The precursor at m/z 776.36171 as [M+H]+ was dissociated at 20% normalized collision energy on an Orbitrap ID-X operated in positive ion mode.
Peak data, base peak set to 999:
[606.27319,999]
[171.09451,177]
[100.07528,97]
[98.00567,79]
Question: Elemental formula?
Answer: C40H53N7O5S2
Question: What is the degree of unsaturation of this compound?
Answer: 18
Question: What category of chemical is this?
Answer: Organic acids and derivatives > Carboxylic acids and derivatives > Amino acids, peptides, and analogues
Question: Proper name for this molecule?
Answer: Cobicistat
Question: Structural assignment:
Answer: CC(C)c1nc(CN(C)C(=O)NC(CCN2CCOCC2)C(=O)NC(CCC(Cc2ccccc2)NC(=O)OCc2cncs2)Cc2ccccc2)cs1
